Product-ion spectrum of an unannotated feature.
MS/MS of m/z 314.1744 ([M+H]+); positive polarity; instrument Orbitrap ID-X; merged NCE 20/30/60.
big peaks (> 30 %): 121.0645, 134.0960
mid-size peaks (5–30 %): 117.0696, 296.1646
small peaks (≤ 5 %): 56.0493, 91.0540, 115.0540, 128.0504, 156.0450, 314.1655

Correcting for [M+H]+, the parent compound comes out at 314.1744 - 1.0073 = 313.1671 Da.
Exam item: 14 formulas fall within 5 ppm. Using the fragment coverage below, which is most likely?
C14H24ClN5O +0.6 ppm, 83%
C13H24N5O2P +1.2 ppm, 85%
C19H23NO3 -2.1 ppm, 98%
C12H20FN7O2 +2.8 ppm, 87%
C12H23N7OS -4.3 ppm, 98%
Equal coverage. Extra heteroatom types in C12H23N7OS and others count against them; C19H23NO3 stands (-2.1 ppm, RDBE 9).
The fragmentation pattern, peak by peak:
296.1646 C19H22NO2+, loss of water (H2O)
134.0960 C9H12N+, loss of C10H12O3
121.0645 C8H9O+, loss of C11H15NO2; methoxybenzyl
117.0696 C9H9+, loss of C10H15NO3
115.0540 C9H7+, loss of C10H17NO3
Fragment-to-structure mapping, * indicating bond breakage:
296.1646 *C(C)(CNC(=O)CCc1ccc(OC)cc1)c1ccccc1
134.0960 *NCC(*)(C)c1ccccc1
117.0696 *CC(*)(C)c1ccccc1
115.0540 *CC(*)(C)c1ccccc1
The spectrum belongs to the C19H23NO3 compound COc1ccc(CCC(=O)NCC(C)(O)c2ccccc2)cc1.
